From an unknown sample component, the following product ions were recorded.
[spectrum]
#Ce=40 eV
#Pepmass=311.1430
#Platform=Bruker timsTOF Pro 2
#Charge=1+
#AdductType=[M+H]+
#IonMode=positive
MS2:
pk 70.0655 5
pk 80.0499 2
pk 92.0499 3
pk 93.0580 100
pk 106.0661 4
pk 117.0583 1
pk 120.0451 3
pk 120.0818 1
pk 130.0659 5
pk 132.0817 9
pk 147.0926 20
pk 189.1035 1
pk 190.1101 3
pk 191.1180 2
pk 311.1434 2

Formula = C15H22N2O3S
Smiles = CC(C)CS(=O)(=O)CC(=O)N1CCCC1c1ccncc1
Name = 2-(2-methylpropanesulfonyl)-1-[2-(pyridin-4-yl)pyrrolidin-1-yl]ethan-1-one
